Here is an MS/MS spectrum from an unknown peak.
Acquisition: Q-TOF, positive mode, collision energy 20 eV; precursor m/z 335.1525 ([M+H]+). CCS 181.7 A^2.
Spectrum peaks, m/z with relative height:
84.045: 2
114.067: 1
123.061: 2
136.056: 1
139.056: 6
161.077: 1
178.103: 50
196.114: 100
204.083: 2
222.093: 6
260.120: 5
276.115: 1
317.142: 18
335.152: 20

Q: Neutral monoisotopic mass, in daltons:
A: 334.1441
Q: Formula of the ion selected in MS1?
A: C16H20FN4O3+
Q: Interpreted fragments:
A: 317.142 C16H18FN4O2+; 222.093 C12H13FNO2+; 196.114 C11H15FNO+; 178.103 C11H13FN+; 139.056 C8H8FO+
Q: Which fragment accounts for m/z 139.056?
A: C8H8FO+
Q: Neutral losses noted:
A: H2O (water) to 317.142
Q: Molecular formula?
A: C16H19FN4O3
Q: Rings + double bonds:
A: 9
Q: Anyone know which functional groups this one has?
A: urea, benzene ring, morpholine, aryl fluoride
Q: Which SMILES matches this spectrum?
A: c1cc(C2CN(C(=O)NCc3nonc3C)CC(C)O2)ccc1F
Q: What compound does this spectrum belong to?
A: 2-(4-fluorophenyl)-6-methyl-N-[(4-methyl-1,2,5-oxadiazol-3-yl)methyl]morpholine-4-carboxamide
